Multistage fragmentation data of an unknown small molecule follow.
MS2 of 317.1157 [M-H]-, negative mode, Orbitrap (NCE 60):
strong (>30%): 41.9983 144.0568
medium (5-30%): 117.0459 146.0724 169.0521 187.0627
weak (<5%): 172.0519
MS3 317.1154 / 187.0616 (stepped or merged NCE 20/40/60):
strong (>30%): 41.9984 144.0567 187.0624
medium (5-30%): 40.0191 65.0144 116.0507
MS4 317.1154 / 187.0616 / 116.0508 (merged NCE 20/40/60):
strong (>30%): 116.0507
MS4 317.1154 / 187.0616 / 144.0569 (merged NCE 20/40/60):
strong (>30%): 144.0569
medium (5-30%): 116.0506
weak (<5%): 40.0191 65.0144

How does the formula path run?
C17H13N6O-, minus C8H6N2 gives C9H7N4O-, minus CHN3O gives C8H6N-
C17H13N6O-, minus C8H6N2 gives C9H7N4O-, minus CHNO gives C8H6N3-
formula: C17H14N6O
smiles: O=C(NCc1nc2ccccc2[nH]1)c1cc(-c2ccncc2)n[nH]1
